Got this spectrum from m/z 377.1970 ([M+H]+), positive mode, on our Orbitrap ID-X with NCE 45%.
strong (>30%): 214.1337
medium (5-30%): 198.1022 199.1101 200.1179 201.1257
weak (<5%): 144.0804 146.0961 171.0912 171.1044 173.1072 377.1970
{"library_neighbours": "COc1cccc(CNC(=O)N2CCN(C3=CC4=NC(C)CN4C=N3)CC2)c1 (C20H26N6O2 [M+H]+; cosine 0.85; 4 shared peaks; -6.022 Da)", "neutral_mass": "376.1899", "candidate_formulas": "C22H24N4O2 (-0.5 ppm), C13H26FN8O2P (-0.8 ppm), C14H26ClFN8O (-1.3 ppm), C19H33FO2S2 (-2.3 ppm), C15H21FN10O (+3.6 ppm); 34 CHNOPSFCl formulas within 5 ppm", "formula": "C22H24N4O2", "smiles": "c1ccc(C(C)=O)cc1NC(=O)Cn1cc(-c2ccc(C)cc2)c(N(C)C)n1"}
